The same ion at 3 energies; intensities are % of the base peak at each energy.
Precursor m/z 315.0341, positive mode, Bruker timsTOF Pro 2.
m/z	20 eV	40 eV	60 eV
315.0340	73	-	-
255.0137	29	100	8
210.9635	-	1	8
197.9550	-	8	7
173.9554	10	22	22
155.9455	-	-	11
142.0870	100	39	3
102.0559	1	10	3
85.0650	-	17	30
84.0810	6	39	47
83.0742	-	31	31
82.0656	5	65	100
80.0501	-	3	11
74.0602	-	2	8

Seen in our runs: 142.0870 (C7H12NO2+) tops the low-energy scan, 82.0656 (C5H8N+) tops the high-energy scan.
ADDUCT	[M+H]+
FRAGMENTS	255.0137 C10H12BrN2O+; 173.9554 C5H5BrNO+; 155.9455 C5H3BrN+; 142.0870 C7H12NO2+; 102.0559 C4H8NO2+; 85.0650 C5H9O+; 84.0810 C5H10N+; 83.0742 C5H9N+
FORMULA	C12H15BrN2O3
SMILES	Brc1cncc(OC2CCN(CC(=O)OC)C2)c1
